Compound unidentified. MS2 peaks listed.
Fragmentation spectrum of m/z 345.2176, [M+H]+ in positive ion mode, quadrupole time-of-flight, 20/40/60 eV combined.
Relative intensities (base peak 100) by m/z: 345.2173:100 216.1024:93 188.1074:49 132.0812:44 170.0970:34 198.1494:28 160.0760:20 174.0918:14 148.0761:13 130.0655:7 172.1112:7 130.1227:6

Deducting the [M+H]+ adduct from the precursor gives 345.2176 - 1.0073 = 344.2103 Da.
Formula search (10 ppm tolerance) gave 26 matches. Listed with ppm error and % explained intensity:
C12H30ClFN6O2 +0.1 ppm, 31%
C11H30FN6O3P +0.6 ppm, 58%
C20H28N2O3 +1.0 ppm, 98%
C10H26F2N8O3 +2.1 ppm, 52%
C16H24N8O +8.8 ppm, 60%
Formula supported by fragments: C20H28N2O3, +1.0 ppm, RDBE 8.
Fragment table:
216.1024 C13H14NO2+, loss of C7H15NO
198.1494 C11H20NO2+, loss of C9H9NO
188.1074 C12H14NO+, loss of C8H15NO2
170.0970 C12H12N+, loss of C8H17NO3
132.0812 C9H10N+, loss of C11H19NO3
Final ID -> CCN(CC1CCOC1)C(=O)CCCN1C(=O)CCc2ccccc21 | C20H28N2O3
Note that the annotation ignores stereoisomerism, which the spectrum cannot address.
